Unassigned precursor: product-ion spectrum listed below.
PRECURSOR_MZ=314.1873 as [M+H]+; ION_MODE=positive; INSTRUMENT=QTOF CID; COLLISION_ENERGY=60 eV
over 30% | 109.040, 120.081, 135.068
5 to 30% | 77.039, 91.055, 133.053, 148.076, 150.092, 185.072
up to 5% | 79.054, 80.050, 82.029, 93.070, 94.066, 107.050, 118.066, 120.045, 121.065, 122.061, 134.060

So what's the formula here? C18H23N3O2
Elucidated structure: Cc1ccc2c(c1)OCCN2C(=O)c1cnn(C(C)(C)C)c1C
